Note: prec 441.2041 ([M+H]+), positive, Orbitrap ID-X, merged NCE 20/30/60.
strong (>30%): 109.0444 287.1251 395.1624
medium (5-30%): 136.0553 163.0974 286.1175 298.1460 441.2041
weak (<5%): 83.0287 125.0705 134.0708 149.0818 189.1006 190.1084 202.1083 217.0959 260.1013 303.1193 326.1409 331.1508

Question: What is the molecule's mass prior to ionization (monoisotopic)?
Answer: 440.1972
Question: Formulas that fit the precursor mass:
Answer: C20H27F3N6S (-0.4 ppm), C22H25FN6O3 (-0.9 ppm), C20H24F4N6O (+4.7 ppm); 83 CHNOPSFCl formulas within 5 ppm
Question: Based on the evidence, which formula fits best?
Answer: C22H25FN6O3
Question: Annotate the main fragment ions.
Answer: 395.1624 C20H20FN6O2+, 331.1508 C15H19N6O3+, 303.1193 C13H15N6O3+, 287.1251 C13H15N6O2+, 109.0444 C7H6F+
Question: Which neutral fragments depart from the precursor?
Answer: C2H6O (ethanol) to 395.1624
Question: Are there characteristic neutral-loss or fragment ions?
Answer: 109.0444 = fluorobenzyl
Question: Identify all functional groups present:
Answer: benzene ring; imidazole; pyrazole; pyrimidine; aryl fluoride
Question: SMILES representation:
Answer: CCOCCn1c(=O)c2c(nc(-n3nc(C)cc3C)n2Cc2ccccc2F)n(C)c1=O
